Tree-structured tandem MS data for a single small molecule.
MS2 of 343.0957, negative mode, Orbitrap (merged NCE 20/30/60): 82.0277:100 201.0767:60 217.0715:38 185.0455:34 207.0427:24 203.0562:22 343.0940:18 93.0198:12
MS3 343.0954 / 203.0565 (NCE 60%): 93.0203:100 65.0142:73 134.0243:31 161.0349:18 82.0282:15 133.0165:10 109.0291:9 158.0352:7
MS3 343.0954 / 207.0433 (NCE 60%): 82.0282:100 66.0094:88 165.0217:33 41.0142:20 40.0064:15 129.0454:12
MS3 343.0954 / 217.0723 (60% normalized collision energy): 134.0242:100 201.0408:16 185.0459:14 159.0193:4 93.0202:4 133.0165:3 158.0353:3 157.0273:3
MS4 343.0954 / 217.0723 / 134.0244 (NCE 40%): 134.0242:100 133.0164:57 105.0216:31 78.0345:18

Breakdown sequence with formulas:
C17H16ClN4O2-, minus C8H9Cl gives C9H7N4O2-
C17H16ClN4O2-, minus C7H7Cl gives C10H9N4O2-
Adduct	[M-H]-
Formula	C17H17ClN4O2
Smiles	COc1cccc(CNc2ncn[nH]2)c1OCc1ccc(Cl)cc1
